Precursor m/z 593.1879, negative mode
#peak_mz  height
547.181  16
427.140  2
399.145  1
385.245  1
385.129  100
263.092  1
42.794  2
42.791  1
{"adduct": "[M+HCOO]-", "neutral_mass": "548.1894", "formula": "C27H32O12", "neutral_losses": "CH2O2 (formic acid from the adduct) to 547.181", "class": "Phenylpropanoids and polyketides / Flavonoids", "groups": "phenol; alcohol; methoxy; glycoside; benzene ring", "name": "Maohuoside A", "smiles": "COc1ccc(-c2oc3c(CCC(C)(C)O)c(OC4OC(CO)C(O)C(O)C4O)cc(O)c3c(=O)c2O)cc1", "instrument": "Orbitrap ID-X", "collision_energy": "NCE 20%"}
